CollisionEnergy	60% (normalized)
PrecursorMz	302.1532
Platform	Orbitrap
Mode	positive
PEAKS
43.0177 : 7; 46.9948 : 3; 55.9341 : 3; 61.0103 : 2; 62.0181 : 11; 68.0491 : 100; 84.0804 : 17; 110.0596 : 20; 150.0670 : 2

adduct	[M+H]+
neutral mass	301.1460
precursor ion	C13H24N3O3S+
diagnostic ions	84.0804 = tetrahydropyridinium (piperidine type)
formula	C13H23N3O3S
smiles	O=S(C)(=O)N(C)C1CCCN(Cc2c(C)noc2C)C1
name	N-{1-[(3,5-dimethyl-1,2-oxazol-4-yl)methyl]piperidin-3-yl}-N-methylmethanesulfonamide
